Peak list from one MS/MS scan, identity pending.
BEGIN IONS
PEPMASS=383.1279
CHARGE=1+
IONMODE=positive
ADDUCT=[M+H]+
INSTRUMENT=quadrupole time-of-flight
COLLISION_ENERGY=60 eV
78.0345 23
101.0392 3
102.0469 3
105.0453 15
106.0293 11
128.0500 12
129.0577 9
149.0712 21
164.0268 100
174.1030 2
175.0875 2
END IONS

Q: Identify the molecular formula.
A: C20H19ClN4O2
Q: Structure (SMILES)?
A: O=C(Cc1c[nH]c2cccc(Cl)c12)N1CCN(C(=O)c2ccccn2)CC1
